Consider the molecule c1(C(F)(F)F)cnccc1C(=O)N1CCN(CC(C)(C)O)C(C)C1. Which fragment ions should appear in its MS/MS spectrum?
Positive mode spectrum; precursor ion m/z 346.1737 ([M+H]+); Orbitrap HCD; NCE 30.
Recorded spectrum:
98.096, 0.03 "C6H12N+";
174.016, 0.06 "C7H3F3NO+";
257.090, 1.00 "C12H12F3N2O+";
271.106, 0.14 "C13H14F3N2O+";
328.163, 0.90 "C16H21F3N3O+";
346.174, 0.15 "C16H23F3N3O2+"
